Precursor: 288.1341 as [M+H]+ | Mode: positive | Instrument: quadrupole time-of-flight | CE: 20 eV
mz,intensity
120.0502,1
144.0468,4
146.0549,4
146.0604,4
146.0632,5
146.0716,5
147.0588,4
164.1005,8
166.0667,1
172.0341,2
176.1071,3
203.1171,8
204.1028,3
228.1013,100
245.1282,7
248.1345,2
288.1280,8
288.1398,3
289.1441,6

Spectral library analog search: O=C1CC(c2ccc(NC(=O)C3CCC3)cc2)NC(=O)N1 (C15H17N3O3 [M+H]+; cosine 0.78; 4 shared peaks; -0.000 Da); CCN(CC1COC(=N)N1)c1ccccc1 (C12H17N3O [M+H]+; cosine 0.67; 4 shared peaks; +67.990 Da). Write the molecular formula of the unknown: C15H17N3O3. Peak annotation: 245.1282 C14H17N2O2+, 228.1013 C14H14NO2+, 204.1028 C12H14NO2+, 203.1171 C12H15N2O+, 146.0716 C8H8N3+, 146.0604 C9H8NO+. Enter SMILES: CC1CC1C(=O)Nc1ccc(C2CC(=O)NC(=O)N2)cc1.
